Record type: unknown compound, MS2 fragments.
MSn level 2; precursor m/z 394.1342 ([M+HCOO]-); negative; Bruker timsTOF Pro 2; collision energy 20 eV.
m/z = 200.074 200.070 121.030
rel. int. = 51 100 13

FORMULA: C18H23NO4S
SMILES: CC(C)(C)S(=O)(=O)CCNC(=O)COc1ccc2ccccc2c1
NAME: N-[2-(2-methylpropane-2-sulfonyl)ethyl]-2-(naphthalen-2-yloxy)acetamide
